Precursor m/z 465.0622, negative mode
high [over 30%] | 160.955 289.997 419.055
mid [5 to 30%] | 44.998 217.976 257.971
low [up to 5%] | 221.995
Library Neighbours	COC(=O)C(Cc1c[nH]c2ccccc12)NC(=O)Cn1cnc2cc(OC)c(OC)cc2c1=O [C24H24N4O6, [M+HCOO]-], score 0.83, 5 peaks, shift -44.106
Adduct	[M+HCOO]-
Neutral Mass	420.0644
Candidate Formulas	C20H18Cl2N2O4 (-0.9 ppm), C17H14FN4O6P (+1.2 ppm), C14H18ClF4N2O4P (+2.6 ppm); 151 CHNOPSFCl formulas within 5 ppm
Formula	C20H18Cl2N2O4
Precursor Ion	C21H19Cl2N2O6-
Fragments	44.998 CHO2-
Smiles	COC(=O)C(Cc1c[nH]c2ccccc12)NC(=O)COc1ccc(Cl)cc1Cl
Instrument	Orbitrap ID-X
Collision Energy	NCE 15%
